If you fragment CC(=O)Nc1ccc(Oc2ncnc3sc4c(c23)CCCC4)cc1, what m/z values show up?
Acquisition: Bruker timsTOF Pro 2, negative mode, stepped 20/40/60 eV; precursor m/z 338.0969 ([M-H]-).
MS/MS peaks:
106.030, 3 <C6H4NO->
117.046, 2
134.025, 55 <C7H4NO2->
149.048, 16 <C8H7NO2->
177.012, 15 <C8H5N2OS->
205.044, 24 <C10H9N2OS->
296.089, 3 <C16H14N3OS->
338.097, 100 <C18H16N3O2S->
Ion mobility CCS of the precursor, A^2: 191.7
